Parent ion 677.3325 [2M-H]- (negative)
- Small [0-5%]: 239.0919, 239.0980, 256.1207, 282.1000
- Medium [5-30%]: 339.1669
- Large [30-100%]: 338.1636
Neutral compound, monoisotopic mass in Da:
339.1695
From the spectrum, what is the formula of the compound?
C18H21N5O2
Elemental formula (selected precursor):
C36H41N10O4-
Fragment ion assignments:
338.1636 C18H20N5O2-, 282.1000 C14H12N5O2-
Calculate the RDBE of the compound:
11
Putative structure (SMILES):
CC1CC1C(=O)NC1CCN(C(=O)c2ccc(-c3ncn[nH]3)cc2)C1
Which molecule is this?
2-methyl-N-{1-[4-(1H-1,2,4-triazol-5-yl)benzoyl]pyrrolidin-3-yl}cyclopropane-1-carboxamide
Instrument:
Bruker timsTOF Pro 2
CE:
60 eV
Collision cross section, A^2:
259.9
